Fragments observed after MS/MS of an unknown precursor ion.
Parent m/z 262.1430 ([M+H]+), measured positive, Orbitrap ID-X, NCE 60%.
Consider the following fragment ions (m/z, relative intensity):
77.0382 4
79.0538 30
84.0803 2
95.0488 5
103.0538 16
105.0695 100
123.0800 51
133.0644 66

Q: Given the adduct [M+H]+, what is the neutral mass? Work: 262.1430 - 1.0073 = 261.1357 Da.
With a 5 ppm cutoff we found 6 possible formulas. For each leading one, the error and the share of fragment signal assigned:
C9H20N5O2P +1.0 ppm, 70%
C15H19NO3 -2.9 ppm, 100%
C8H16FN7O2 +3.0 ppm, 94%
Formula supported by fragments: C15H19NO3, -2.9 ppm, RDBE 7.
Which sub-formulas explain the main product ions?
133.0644 C9H9O+, loss of C6H11NO2
105.0695 C8H9+, loss of C7H11NO3
103.0538 C8H7+, loss of C7H13NO3
95.0488 C6H7O+, loss of C9H13NO2
79.0538 C6H7+, loss of C9H13NO3
Bond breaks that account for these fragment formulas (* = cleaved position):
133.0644 *C(=O)c1cc(C)cc(C)c1
105.0695 *c1cc(C)cc(C)c1
103.0538 *c1cc(C)cc(C)c1
With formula C15H19NO3, the structure that explains the spectrum is Cc1cc(C)cc(C(=O)N2CCCC(C(=O)O)C2)c1.
Heads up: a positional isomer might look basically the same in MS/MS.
